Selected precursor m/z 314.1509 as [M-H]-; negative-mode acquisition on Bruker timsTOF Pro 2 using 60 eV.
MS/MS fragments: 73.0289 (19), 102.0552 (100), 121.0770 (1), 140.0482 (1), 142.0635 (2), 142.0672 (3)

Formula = C17H21N3O3
Fragments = 102.0552 C4H8NO2-, 73.0289 C3H5O2-
Name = 3-[2-(3,5-dimethyl-1-phenyl-1H-pyrazol-4-yl)acetamido]-2-methylpropanoic acid
Smiles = Cc1nn(-c2ccccc2)c(C)c1CC(=O)NCC(C)C(=O)O
